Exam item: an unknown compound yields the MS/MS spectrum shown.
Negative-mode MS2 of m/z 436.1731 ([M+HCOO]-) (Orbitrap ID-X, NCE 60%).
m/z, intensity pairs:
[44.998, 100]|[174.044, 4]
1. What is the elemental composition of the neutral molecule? C20H21N7O2
2. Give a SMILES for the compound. Cn1cnc2ncnc(N3CCC(N4CC(=O)N(c5ccccc5)C4=O)CC3)c21
3. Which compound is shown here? 1-[1-(7-methyl-7H-purin-6-yl)piperidin-4-yl]-3-phenylimidazolidine-2,4-dione
